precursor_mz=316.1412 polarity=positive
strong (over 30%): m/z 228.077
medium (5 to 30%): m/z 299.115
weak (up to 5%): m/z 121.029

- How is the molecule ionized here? [M+H]+
- neutral_monoisotopic_mass: 315.1331
- Which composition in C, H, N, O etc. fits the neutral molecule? C15H17N5O3
- Assign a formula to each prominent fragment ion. 299.115 C15H15N4O3+; 228.077 C12H10N3O2+
- double_bond_equivalents: 10
- Annotation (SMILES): Cn1nccc1C(=O)Nc1ccc(C(=O)NCCC(N)=O)cc1
- Molecule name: N-{4-[(2-carbamoylethyl)carbamoyl]phenyl}-1-methyl-1H-pyrazole-5-carboxamide
- Instrument: Bruker timsTOF Pro 2
- Energy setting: 20 eV
